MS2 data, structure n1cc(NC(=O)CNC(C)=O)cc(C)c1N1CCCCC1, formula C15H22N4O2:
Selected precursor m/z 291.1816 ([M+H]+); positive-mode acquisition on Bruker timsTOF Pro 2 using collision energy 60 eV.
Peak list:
80.0497 ... 230 | 93.0449 ... 185 | 107.0604 ... 570 C6H7N2+ | 119.0608 ... 506 C7H7N2+ | 122.0721 ... 166 C6H8N3+ | 123.0794 ... 625 | 134.0729 ... 211 C7H8N3+ | 136.0873 ... 815 C7H10N3+ | 146.0748 ... 189 | 148.0875 ... 1000 C8H10N3+ | 160.0872 ... 188 C9H10N3+ | 162.1036 ... 390 C9H12N3+ | 174.1029 ... 405 C10H12N3+ | 190.1347 ... 198 C11H16N3+ | 192.1497 ... 171 C11H18N3+ | 202.1346 ... 269 C12H16N3+
CCS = 174.2
